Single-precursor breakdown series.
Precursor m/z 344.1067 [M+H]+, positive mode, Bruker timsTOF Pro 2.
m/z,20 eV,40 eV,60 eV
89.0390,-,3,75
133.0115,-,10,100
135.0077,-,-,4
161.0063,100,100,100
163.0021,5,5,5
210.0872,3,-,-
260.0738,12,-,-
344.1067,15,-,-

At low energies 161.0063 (C9H5OS+) dominates the spectrum; 133.0115 (C8H5S+) does so at high energies.
{"fragments": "260.0738 C14H14NO2S+; 161.0063 C9H5OS+; 133.0115 C8H5S+", "formula": "C17H17N3O3S", "name": "5-[(2R,4R)-1-(1-benzothiophene-2-carbonyl)-4-methoxypyrrolidin-2-yl]-3-methyl-1,2,4-oxadiazole", "smiles": "COC1CC(c2nc(C)no2)N(C(=O)c2cc3ccccc3s2)C1"}
